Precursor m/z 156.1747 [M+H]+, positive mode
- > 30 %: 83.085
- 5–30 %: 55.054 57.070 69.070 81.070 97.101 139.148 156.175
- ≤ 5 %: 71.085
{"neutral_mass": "155.1674", "formula": "C10H21N", "smiles": "CC1CCC(C(C)C)C(N)C1", "instrument": "Orbitrap ID-X", "collision_energy": "15% (normalized)"}
